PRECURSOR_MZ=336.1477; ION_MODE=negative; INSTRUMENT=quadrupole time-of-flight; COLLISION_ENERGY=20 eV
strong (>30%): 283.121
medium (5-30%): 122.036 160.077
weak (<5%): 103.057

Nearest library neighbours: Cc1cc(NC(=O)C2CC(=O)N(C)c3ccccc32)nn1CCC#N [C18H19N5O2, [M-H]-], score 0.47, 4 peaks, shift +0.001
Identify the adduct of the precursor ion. [M-H]-
Which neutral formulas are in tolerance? C16H24N3O3P (-1.6 ppm), C18H19N5O2 (+3.3 ppm), C13H19F4N5O (+7.1 ppm); 35 CHNOPSFCl formulas within 10 ppm
Suggest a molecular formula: C18H19N5O2
Annotate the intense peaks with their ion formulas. 283.121 C15H15N4O2-; 160.077 C10H10NO-; 122.036 C5H4N3O-
What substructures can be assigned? amide, lactam, nitrile, benzene ring, pyrazole
Report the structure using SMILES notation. Cc1cc(NC(=O)C2CN(C)C(=O)c3ccccc32)nn1CCC#N
Annotated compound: N-[1-(2-cyanoethyl)-5-methyl-1H-pyrazol-3-yl]-2-methyl-1-oxo-1,2,3,4-tetrahydroisoquinoline-4-carboxamide
